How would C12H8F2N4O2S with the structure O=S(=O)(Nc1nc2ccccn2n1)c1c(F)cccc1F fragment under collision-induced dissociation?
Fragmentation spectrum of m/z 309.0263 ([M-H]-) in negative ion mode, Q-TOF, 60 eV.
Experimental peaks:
BEGIN PEAKS
73.0090 <0.069>
91.0300 <0.132>
93.0146 <1.000> = C6H2F-
113.0156 <0.072>
113.0205 <0.144> = C6H3F2-
114.0209 <0.073>
116.0260 <0.138> = C6H2N3-
129.0156 <0.056>
END PEAKS
